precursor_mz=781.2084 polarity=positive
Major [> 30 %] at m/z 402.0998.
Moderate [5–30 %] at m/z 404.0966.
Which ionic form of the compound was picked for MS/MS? [2M+Na]+. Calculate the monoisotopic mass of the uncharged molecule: 379.1099. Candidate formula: C18H19ClFN3O3. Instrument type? Bruker timsTOF Pro 2. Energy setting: 20 eV. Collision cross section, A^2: 263.8.
